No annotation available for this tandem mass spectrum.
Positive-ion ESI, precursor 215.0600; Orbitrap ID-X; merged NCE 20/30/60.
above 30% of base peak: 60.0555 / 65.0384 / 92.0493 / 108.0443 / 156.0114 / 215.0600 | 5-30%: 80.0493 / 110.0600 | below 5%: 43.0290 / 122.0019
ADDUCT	[M+H]+
FORMULA	C7H10N4O2S
SMILES	c1(N)ccc(S(=O)(=O)N=C(N)N)cc1
NAME	sulfaguanidine
